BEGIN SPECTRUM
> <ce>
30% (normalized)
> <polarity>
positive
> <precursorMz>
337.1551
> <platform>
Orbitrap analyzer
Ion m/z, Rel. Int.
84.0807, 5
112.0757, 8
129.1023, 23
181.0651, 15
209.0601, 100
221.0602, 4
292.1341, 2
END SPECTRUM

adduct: [M+H]+
formula: C20H20N2O3
smiles: NC(=O)C1CCCN(C(=O)Cc2cc3c(ccc4ccccc43)o2)C1
